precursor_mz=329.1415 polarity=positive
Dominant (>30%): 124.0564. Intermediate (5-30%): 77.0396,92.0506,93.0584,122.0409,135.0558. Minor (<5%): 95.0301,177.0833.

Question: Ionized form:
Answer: [M+H]+
Question: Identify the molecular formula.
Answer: C17H17FN4O2
Question: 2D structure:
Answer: O=C(NCc1cccnc1)NC1CCN(c2ccccc2F)C1=O
Question: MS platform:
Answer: Bruker timsTOF Pro 2
Question: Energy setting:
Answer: 60 eV
Question: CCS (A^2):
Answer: 171.8
